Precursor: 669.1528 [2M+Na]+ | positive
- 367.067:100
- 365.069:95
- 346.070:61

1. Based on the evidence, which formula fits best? C13H16F3NO3S
2. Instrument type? Bruker timsTOF Pro 2
3. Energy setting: 20 eV
4. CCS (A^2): 237.7
